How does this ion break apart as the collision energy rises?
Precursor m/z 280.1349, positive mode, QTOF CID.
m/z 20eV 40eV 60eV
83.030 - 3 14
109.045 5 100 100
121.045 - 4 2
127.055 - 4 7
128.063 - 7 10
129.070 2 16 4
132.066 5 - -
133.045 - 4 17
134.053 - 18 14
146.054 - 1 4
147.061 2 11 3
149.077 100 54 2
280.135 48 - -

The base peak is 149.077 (C10H10F+) when the collision energy is low and 109.045 (C7H6F+) when it is high.
Q: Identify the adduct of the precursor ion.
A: [M+H]+
Q: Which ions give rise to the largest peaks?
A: 149.077 C10H10F+, 147.061 C10H8F+, 134.053 C9H7F+, 133.045 C9H6F+, 129.070 C10H9+, 128.063 C10H8+, 109.045 C7H6F+
Q: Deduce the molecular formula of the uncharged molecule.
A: C15H18FNO3
Q: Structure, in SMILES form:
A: O=C(NC1CC(c2ccccc2F)C1)C1(O)CCOC1
